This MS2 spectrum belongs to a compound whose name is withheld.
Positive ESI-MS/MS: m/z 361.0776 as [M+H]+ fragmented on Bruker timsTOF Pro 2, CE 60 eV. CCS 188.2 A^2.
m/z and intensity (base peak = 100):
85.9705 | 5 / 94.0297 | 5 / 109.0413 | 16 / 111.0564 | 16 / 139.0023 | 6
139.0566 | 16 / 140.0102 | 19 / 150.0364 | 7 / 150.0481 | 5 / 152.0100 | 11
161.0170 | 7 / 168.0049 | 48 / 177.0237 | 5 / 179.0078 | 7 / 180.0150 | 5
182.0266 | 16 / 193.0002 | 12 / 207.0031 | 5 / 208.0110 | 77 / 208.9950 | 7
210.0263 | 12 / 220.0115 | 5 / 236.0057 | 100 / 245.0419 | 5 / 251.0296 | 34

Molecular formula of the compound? C16H13FN4O3S
Annotated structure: COc1ccc(-c2csc(NC(=O)c3cc(C)nc(O)n3)n2)cc1F
